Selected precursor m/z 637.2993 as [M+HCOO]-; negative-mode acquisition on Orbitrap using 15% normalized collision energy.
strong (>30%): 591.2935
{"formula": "C32H36N10O2", "neutral_losses": "CH2O2 (formic acid from the adduct) to 591.2935", "smiles": "C(CCN=[N+]=[N-])NC(=O)CCCOc1cccc(-c2nc3ccc(-c4nc5ccc(N6CCN(C)CC6)cc5[nH]4)cc3[nH]2)c1", "name": "Targapremir-210"}
